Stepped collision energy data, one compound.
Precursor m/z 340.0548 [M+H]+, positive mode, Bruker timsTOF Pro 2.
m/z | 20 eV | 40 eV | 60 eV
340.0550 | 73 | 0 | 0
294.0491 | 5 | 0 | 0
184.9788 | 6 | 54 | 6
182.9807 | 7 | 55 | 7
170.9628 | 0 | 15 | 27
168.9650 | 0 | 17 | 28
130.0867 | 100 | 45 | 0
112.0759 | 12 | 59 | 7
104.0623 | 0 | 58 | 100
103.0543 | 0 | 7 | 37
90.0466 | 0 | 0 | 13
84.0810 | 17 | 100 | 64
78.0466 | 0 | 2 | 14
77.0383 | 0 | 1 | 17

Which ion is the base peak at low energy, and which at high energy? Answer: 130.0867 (C6H12NO2+) and 104.0623 (C8H8+), respectively.
Dominant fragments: 182.9807 C8H8Br+; 168.9650 C7H6Br+; 130.0867 C6H12NO2+; 112.0759 C6H10NO+; 104.0623 C8H8+; 103.0543 C8H7+; 90.0466 C7H6+; 84.0810 C5H10N+
Give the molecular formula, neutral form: C15H18BrNO3
Canonical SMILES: CC1(C(=O)O)CCN(C(=O)CCc2ccccc2Br)C1
